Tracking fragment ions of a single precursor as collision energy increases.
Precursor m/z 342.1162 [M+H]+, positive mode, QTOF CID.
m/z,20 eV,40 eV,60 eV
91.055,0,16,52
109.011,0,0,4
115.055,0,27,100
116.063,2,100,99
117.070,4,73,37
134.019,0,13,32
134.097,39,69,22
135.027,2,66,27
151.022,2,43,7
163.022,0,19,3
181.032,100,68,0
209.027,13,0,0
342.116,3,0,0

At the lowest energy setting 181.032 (C9H9O2S+) is the base peak; at the highest, 115.055 (C9H7+) is.
1. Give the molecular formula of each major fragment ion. 209.027 C10H9O3S+; 181.032 C9H9O2S+; 163.022 C9H7OS+; 151.022 C8H7OS+; 135.027 C8H7S+; 134.097 C9H12N+; 134.019 C8H6S+; 117.070 C9H9+
2. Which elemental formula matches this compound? C19H19NO3S
3. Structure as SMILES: O=C(NC1(c2ccccc2)CC1)C1CCS(=O)(=O)c2ccccc21
